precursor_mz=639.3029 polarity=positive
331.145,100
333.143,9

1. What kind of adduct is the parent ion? [2M+Na]+
2. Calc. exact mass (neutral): 308.1558
3. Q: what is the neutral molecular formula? C16H24N2O2S
4. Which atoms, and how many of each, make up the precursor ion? C32H48N4NaO4S2+
5. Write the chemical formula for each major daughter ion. 331.145 C16H24N2NaO2S+
6. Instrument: Bruker timsTOF Pro 2
7. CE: 20/40/60 eV combined
8. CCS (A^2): 257.3
